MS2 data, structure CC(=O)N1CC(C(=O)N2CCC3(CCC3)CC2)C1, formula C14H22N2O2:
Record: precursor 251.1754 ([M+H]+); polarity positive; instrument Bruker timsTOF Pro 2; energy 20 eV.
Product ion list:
138.128 -> 999 <C9H16N+>
152.107 -> 45 <C9H14NO+>
180.139 -> 100 <C11H18NO+>
210.149 -> 271
251.176 -> 270 <C14H23N2O2+>
Ion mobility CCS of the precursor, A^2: 167.1
